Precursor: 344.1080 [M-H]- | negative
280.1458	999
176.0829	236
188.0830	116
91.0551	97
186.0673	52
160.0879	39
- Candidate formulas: C11H25Cl2N5OS (-1.2 ppm), C17H19N3O3S (+1.6 ppm), C14H20FN3O4S (-1.7 ppm), C15H21FNO5P (+3.3 ppm), C9H23N5O5S2 (+3.5 ppm); 36 CHNOPSFCl formulas within 5 ppm
- Top-ranked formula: C17H19N3O3S
- Fragment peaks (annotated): 280.1458 C17H18N3O-, 188.0830 C10H10N3O-, 91.0551 C7H7-
- Please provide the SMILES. c1(CC(=O)Nc2cc3c(cc2C)N(C)S(=O)(=O)N3C)ccccc1
- MS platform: Orbitrap ID-X
- Collision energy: NCE 20
